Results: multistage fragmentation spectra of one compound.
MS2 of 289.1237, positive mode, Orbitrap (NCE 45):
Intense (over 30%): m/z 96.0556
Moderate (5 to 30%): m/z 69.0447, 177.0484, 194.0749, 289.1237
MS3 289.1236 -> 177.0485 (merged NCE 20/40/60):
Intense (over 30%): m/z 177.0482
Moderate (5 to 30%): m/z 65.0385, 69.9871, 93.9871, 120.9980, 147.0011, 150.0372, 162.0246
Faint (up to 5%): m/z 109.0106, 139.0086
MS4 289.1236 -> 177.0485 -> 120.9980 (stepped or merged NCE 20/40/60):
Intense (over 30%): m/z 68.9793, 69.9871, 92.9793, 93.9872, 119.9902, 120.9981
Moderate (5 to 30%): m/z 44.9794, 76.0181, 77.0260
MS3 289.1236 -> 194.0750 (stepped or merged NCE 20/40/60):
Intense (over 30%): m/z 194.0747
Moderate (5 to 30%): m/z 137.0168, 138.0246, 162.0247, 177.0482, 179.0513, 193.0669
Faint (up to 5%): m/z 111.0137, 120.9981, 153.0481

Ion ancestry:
C13H17N6S+ -(C4H8N4)-> C9H9N2S+
C13H17N6S+ -(C4H5N3)-> C9H12N3S+
adduct: [M+H]+
formula: C13H16N6S
smiles: CCc1cc2c(NCc3cnn(C)n3)nc(C)nc2s1
